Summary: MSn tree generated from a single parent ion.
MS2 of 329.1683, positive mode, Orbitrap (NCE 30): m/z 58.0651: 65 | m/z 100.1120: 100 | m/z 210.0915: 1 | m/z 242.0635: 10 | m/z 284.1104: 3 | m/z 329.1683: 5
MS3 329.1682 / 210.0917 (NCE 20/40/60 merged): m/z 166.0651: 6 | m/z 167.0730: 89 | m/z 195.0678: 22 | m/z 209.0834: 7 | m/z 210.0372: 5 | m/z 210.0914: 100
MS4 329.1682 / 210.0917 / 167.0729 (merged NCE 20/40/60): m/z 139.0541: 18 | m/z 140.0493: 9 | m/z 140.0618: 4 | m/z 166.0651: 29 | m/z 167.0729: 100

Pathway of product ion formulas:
C19H25N2OS+, minus C5H13NS gives C14H12NO+, minus C2H3O gives C12H9N+
{"adduct": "[M+H]+", "formula": "C19H24N2OS", "smiles": "COc1ccc2c(c1)N(CC(C)CN(C)C)c1ccccc1S2", "name": "Levomepromazine"}
